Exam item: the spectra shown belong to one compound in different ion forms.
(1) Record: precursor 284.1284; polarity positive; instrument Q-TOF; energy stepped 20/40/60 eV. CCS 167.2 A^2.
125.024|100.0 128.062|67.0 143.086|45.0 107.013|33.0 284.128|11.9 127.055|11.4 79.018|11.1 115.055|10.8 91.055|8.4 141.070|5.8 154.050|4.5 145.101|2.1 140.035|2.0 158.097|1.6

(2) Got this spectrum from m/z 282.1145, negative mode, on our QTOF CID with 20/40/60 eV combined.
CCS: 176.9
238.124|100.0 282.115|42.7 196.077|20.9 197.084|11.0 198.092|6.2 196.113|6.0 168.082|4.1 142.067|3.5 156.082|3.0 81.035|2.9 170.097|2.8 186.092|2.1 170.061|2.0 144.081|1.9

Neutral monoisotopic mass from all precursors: 283.1211 from 284.1284 as [M+H]+, 283.1218 from 282.1145 as [M-H]-.
Formula	C17H17NO3
Fragments	from the [M+H]+ precursor, 143.086 C11H11+; 128.062 C10H8+; 127.055 C10H7+; 125.024 C6H5O3+; 107.013 C6H3O2+
Smiles	C(c1cc(C(=O)O)co1)N1CC2CC1(c1ccccc1)C2
